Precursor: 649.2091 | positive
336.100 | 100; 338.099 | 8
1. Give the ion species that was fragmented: [2M+Na]+
2. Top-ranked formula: C13H19N3O4S
3. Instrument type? Bruker timsTOF Pro 2
4. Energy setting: 20 eV
5. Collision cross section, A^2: 241.9
